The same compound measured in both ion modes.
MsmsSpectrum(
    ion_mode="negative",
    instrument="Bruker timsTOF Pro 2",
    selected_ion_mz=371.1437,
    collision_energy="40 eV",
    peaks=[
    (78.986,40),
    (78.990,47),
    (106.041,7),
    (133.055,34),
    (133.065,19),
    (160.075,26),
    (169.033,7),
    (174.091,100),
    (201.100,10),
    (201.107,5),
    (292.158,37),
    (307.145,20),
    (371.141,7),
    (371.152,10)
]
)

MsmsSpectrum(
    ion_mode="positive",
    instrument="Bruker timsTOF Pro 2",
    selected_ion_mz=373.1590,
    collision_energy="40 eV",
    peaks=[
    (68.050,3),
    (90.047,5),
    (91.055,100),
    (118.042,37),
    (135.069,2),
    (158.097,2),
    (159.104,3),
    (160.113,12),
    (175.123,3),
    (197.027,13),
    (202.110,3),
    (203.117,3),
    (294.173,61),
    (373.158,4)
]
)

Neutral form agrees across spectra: 372.1510 from 371.1437 as [M-H]-; 372.1517 from 373.1590 as [M+H]+.
Chemical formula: C20H24N2O3S. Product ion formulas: from the [M-H]- precursor, 292.158 C19H20N2O-; 201.100 C12H13N2O-; 174.091 C11H12NO-; 160.075 C10H10NO-; 78.986 CH3O2S-. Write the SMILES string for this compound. S(C)(=O)(=O)Cc1ccc(C(=O)NC2CCN(Cc3ccccc3)C2)cc1.
